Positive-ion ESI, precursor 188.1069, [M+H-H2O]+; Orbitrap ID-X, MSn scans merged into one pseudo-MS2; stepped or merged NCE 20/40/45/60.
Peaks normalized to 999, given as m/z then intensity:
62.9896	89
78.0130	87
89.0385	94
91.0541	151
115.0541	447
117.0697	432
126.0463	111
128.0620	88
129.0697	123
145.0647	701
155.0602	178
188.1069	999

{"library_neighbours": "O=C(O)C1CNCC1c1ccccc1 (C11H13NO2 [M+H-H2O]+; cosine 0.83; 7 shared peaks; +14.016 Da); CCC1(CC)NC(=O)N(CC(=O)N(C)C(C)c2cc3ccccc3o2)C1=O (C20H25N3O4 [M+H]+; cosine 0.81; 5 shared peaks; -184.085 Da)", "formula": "C12H15NO2", "fragments": "145.0647 C10H9O+; 129.0697 C10H9+; 128.0620 C10H8+; 126.0463 C10H6+; 117.0697 C9H9+; 115.0541 C9H7+; 91.0541 C7H7+; 89.0385 C7H5+", "smiles": "CN1CC(C(=O)O)C(c2ccccc2)C1"}
